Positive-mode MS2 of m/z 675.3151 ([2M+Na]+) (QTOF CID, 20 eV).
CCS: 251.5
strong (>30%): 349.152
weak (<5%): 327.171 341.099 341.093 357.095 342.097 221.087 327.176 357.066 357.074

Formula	C19H22N2O3
Precursor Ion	C38H44N4NaO6+
